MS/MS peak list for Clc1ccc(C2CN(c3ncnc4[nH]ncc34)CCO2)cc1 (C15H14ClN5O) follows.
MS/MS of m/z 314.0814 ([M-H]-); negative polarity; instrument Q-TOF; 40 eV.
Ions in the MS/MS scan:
DOMINANT [30-100%] at m/z 158.0469 [C7H4N5-], 160.0631 [C7H6N5-], 174.0781 [C8H8N5-], 268.0396 [C13H7ClN5-], 296.0733 [C15H11ClN5-].
INTERMEDIATE [5-30%] at m/z 92.0256, 119.0355 [C5H3N4-], 133.0389, 135.0310, 144.0308 [C6H2N5-], 148.0625 [C6H6N5-], 153.0109 [C8H6ClO-], 178.0734 [C7H8N5O-], 270.0554 [C13H9ClN5-], 284.0713 [C14H11ClN5-], 314.0820 [C15H13ClN5O-].
